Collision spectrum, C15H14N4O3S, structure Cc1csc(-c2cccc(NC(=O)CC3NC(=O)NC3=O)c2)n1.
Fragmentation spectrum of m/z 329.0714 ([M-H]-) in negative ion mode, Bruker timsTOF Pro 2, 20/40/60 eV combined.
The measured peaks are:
strong (>30%): 189.0490 [C10H9N2S-] 258.0707 [C13H12N3OS-]
medium (5-30%): 96.0088 [C4H2NO2-] 285.0811 [C14H13N4OS-] 286.0642 [C14H12N3O2S-] 329.0710 [C15H13N4O3S-]
weak (<5%): 113.0352 [C4H5N2O2-] 117.0462 231.0611 [C12H11N2OS-]
CCS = 259.5
